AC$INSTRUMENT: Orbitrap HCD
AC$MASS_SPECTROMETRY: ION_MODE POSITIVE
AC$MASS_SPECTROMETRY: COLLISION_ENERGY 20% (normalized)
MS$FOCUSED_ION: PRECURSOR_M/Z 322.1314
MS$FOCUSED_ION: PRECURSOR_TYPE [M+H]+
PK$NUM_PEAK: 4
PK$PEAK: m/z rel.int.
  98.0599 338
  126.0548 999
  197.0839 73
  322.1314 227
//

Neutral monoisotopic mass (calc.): 321.1244. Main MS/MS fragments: 197.0839 C10H14ClN2+, 126.0548 C6H8NO2+, 98.0599 C5H8NO+. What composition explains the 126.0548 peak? C6H8NO2+. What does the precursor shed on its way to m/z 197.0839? C6H7NO2. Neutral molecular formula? C16H20ClN3O2. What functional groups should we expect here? amide, lactam, aniline nitrogen, benzene ring, piperazine, aryl chloride. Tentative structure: O=C(CN1CCCC1=O)N1CCN(c2cccc(Cl)c2)CC1.
